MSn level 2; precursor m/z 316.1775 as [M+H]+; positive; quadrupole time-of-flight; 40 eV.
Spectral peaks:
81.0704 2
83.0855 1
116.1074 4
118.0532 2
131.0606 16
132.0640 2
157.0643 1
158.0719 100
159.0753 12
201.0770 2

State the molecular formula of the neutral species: C16H21N5O2
Inferred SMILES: O=C(NCc1cccnc1-n1cccn1)NCC1CCCOC1
